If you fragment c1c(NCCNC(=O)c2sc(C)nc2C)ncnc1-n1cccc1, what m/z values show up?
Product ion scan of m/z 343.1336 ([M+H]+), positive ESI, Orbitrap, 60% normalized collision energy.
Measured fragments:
**high (> 30 %)** 140.0161 [C6H6NOS+], 112.0212 [C5H6NS+]
**mid (5–30 %)** 187.0975 [C10H11N4+], 183.0584 [C8H11N2OS+], 161.0819 [C8H9N4+], 70.9947
**low (≤ 5 %)** 134.0710, 117.0444, 93.0444 [C5H5N2+]
